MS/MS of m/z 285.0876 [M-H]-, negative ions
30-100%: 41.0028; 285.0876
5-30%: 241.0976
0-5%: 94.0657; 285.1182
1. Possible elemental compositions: C15H14N2O4 (-1.7 ppm), C8H11FN8O3 (+3.7 ppm), C8H14N8O2S (-4.1 ppm), C15H17ClF2O (+4.5 ppm), C6H13F3N8S (+4.5 ppm); 18 CHNOPSFCl formulas within 5 ppm
2. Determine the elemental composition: C15H14N2O4
3. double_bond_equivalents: 10
4. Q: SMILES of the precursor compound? O=C(O)C1CCN(C(=O)c2cc(-c3ccccc3)no2)C1
5. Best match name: 1-(3-phenyl-1,2-oxazole-5-carbonyl)pyrrolidine-3-carboxylic acid
6. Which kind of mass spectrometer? Orbitrap ID-X
7. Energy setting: 20% (normalized)
